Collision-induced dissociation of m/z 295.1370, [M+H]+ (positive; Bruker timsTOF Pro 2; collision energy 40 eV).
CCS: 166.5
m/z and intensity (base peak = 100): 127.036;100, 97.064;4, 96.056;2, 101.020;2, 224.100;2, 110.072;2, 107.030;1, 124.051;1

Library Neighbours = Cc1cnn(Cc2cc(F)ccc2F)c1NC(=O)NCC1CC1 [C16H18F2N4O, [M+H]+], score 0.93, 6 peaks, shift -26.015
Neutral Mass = 294.1292
Candidate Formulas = C13H23FO4S (-1.3 ppm), C14H16F2N4O (+1.7 ppm), C11H20F2N4OS (-9.7 ppm); 25 CHNOPSFCl formulas within 10 ppm
Formula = C14H16F2N4O
Smiles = CCNC(=O)Nc1c(C)cnn1Cc1cc(F)ccc1F
